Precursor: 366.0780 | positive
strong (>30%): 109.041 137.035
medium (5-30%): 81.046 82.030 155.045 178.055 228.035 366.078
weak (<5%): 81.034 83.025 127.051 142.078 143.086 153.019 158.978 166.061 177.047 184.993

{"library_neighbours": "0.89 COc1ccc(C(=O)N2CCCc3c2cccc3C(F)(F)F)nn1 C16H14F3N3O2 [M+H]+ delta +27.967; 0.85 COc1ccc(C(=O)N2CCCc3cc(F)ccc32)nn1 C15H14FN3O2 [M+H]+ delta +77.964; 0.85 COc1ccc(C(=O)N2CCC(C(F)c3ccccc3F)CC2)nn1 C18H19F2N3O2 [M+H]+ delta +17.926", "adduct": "[M+H]+", "neutral_mass": "365.0698", "candidate_formulas": "C11H15N3O11 (+0.2 ppm), C17H17Cl2N3O2 (+2.6 ppm), C13H15N7O2S2 (-5.9 ppm), C10H16N5O8P (-8.0 ppm), C16H8FN7O3 (+9.5 ppm); 130 CHNOPSFCl formulas within 10 ppm", "formula": "C17H17Cl2N3O2", "rdbe": "10", "groups": "amide; methoxy; benzene ring; piperidine; aryl chloride", "smiles": "COc1ccc(C(=O)N2CCC(c3c(Cl)cccc3Cl)CC2)nn1", "instrument": "Bruker timsTOF Pro 2", "collision_energy": "40 eV", "ccs": "185.3"}
